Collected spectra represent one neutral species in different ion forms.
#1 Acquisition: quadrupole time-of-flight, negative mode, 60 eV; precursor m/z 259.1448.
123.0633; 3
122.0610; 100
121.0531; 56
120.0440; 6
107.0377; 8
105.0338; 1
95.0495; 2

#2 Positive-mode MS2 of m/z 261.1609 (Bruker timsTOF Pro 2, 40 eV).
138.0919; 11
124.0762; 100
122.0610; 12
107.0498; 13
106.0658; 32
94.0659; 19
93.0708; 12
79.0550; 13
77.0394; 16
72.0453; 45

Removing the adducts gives 260.1521 from 259.1448 as [M-H]-, 260.1536 from 261.1609 as [M+H]+.
{"formula": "C15H20N2O2", "fragments": "from the [M+H]+ precursor, 124.0762 C7H10NO+; 106.0658 C7H8N+; 94.0659 C6H8N+; 77.0394 C6H5+; 72.0453 C3H6NO+", "smiles": "c1(NC(=O)C2C3CCC(C3)C2N)cc(C)ccc1O"}
